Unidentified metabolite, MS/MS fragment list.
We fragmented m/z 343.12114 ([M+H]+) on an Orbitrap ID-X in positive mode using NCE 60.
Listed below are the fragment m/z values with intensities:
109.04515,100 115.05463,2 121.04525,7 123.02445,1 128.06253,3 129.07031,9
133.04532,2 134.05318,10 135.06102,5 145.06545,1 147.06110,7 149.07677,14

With [M+H]+ as the ion type, we get M = 343.12114 - 1.0073 = 342.1139.
Formula: C17H15FN4O3, +3.1 ppm, RDBE 12 (one of 38 candidates at 5 ppm).
Main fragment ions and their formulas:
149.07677 C10H10F+, loss of C7H6N4O3
147.06110 C10H8F+, loss of C7H8N4O3
135.06102 C9H8F+, loss of C8H8N4O3
134.05318 C9H7F+, loss of C8H9N4O3
129.07031 C10H9+, loss of C7H7FN4O3
121.04525 C8H6F+, loss of C9H10N4O3
109.04515 C7H6F+, loss of C10H10N4O3; fluorobenzyl
Structure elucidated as Cn1cc(-c2noc(C3(Cc4ccc(F)cc4)CC3)n2)c(=O)[nH]c1=O; its formula is C17H15FN4O3.
